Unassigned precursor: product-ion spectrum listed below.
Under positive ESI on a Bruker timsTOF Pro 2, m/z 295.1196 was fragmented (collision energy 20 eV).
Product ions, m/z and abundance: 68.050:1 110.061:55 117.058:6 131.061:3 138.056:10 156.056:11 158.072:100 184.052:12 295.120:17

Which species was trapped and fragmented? [M+H]+. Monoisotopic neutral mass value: 294.1117. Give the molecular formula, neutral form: C16H14N4O2. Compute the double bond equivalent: 12. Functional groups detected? benzene ring; indole. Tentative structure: n1oc(C)c(Cc2nc(-c3ccc4cc[nH]c4c3)no2)c1C.
